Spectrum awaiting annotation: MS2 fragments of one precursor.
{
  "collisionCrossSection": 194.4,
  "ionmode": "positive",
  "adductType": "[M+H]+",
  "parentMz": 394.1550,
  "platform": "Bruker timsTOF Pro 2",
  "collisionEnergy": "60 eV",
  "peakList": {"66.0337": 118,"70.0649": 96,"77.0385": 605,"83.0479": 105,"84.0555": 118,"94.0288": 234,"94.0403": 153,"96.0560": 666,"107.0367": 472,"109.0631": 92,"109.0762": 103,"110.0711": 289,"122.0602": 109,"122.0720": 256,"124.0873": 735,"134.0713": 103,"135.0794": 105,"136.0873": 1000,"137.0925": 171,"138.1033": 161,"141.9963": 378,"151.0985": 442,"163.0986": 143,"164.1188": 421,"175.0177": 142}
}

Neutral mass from [M+H]+: 394.1550 - 1.0073 = 393.1477 Da.
Accurate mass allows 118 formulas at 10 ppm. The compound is C17H23N5O4S (+1.6 ppm, 9 rings plus double bonds).
So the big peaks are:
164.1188 C9H14N3+, loss of C8H10N2O4S
151.0985 C7H11N4+, loss of C10H13NO4S
141.9963 C5H4NO2S+, loss of C12H20N4O2
136.0873 C7H10N3+, loss of C10H14N2O4S
124.0873 C6H10N3+, loss of C11H14N2O4S
122.0720 C6H8N3+, loss of C11H16N2O4S
110.0711 C5H8N3+, loss of C12H16N2O4S
96.0560 C4H6N3+, loss of C13H18N2O4S
94.0288 C5H4NO+, loss of C12H20N4O3S
Substructure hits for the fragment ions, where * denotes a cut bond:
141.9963 *c1ccc(S(*)(=O)=O)cn1
136.0873 *CCN(*)c1ccnn1CC
124.0873 *CN(*)c1ccnn1CC
122.0720 *CN(*)c1ccnn1CC
What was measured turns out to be CCOc1ccc(S(=O)(=O)NC2CCCN(c3ccnn3CC)C2=O)cn1, i.e. C17H23N5O4S.
